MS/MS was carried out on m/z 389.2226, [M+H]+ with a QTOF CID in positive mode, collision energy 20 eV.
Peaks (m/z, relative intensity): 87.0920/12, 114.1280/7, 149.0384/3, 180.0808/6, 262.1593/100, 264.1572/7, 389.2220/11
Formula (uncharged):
C17H32N4O4S
Which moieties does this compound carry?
sulfonamide, urea, piperazine
Annotated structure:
C1CN(S(=O)(=O)N(C)C2CCCCC2)CCN1C(=O)NC1CCOCC1
